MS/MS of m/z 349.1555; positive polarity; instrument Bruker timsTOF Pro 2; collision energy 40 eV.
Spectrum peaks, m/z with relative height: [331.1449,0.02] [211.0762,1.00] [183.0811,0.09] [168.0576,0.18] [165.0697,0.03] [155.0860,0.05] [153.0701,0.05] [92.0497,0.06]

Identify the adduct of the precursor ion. [M+H]+
Assign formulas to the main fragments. 211.0762 C14H11O2+; 183.0811 C13H11O+; 168.0576 C12H8O+
Which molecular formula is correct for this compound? C21H20N2O3
Candidate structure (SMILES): COc1ccc(C(=O)Nc2nc(C)ccc2OC)cc1-c1ccccc1
